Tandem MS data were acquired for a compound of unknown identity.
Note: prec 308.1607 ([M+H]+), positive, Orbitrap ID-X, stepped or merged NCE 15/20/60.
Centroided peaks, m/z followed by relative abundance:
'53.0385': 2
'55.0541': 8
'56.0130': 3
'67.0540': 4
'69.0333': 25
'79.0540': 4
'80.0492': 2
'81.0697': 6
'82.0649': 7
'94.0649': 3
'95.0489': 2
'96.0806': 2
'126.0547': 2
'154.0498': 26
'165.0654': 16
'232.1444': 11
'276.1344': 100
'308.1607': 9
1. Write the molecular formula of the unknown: C15H21N3O4
2. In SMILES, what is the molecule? COC(=O)N1CCC(CNC(=O)c2cc(C3CC3)on2)CC1
